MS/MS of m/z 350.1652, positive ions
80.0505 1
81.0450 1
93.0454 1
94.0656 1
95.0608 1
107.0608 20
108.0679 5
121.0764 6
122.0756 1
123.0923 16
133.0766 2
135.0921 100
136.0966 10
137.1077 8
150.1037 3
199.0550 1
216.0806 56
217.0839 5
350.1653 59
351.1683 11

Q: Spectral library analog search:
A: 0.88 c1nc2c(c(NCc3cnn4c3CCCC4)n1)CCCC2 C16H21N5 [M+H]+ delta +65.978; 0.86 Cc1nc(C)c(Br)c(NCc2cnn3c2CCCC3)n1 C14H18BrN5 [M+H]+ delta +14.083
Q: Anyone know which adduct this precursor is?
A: [M+H]+
Q: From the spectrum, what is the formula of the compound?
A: C16H23N5O2S
Q: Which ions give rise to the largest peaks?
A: 150.1037 C8H12N3+; 137.1077 C8H13N2+; 135.0921 C8H11N2+; 123.0923 C7H11N2+; 121.0764 C7H9N2+; 107.0608 C6H7N2+
Q: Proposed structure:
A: Cn1nc2c(c1S(=O)(=O)NCc1cnn3c1CCCC3)CCCC2
Q: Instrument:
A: Bruker timsTOF Pro 2
Q: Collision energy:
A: 20/40/60 eV combined
Q: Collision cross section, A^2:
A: 179.9
